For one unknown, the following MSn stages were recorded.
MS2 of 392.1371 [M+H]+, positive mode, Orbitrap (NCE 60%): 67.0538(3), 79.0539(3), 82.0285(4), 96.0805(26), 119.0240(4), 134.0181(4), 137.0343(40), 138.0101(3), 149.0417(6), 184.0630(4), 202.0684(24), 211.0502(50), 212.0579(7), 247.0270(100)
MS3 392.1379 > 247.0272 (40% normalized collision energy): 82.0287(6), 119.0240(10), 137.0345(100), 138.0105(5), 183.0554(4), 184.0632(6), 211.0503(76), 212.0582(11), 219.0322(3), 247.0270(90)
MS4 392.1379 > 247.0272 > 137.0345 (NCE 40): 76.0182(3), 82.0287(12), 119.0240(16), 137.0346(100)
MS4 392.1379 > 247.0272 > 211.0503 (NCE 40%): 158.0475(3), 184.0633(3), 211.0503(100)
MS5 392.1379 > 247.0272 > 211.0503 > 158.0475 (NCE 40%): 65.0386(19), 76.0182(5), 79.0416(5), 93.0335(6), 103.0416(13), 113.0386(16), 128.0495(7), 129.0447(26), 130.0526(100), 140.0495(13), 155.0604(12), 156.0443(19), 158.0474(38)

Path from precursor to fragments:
C19H23ClN3O4+ -(C7H15NO2)-> C12H8ClN2O2+ -(C6H3Cl)-> C6H5N2O2+
C19H23ClN3O4+ -(C7H15NO2)-> C12H8ClN2O2+ -(ClH)-> C12H7N2O2+ -(C3HO)-> C9H6N2O+
Formula: C19H22ClN3O4
Proposed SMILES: COCC1(O)CCN(C(=O)Nc2ccnc(Oc3ccccc3Cl)c2)CC1
